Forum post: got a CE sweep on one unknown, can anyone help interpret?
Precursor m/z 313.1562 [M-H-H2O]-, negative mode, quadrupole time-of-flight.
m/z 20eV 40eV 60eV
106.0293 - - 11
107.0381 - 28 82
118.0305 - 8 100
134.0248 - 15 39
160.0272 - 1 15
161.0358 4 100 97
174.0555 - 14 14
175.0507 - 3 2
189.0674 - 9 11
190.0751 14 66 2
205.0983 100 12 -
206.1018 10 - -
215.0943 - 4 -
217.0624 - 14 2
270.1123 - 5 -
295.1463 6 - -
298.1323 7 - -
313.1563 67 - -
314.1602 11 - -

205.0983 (C11H13N2O2-) is most intense at low collision energy but is overtaken by 118.0305 (C7H4NO-) at high collision energy.
{"fragments": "217.0624 C11H9N2O3-, 205.0983 C11H13N2O2-, 190.0751 C10H10N2O2-, 189.0674 C10H9N2O2-, 174.0555 C10H8NO2-, 134.0248 C7H4NO2-, 118.0305 C7H4NO-, 107.0381 C6H5NO-", "formula": "C18H24N2O4", "smiles": "CC(NC(=O)CC1CCCC1)C(=O)NCc1cccc2c1OCO2", "name": "N-[(1,3-dioxaindan-4-yl)methyl]-2-(2-cyclopentylacetamido)propanamide"}
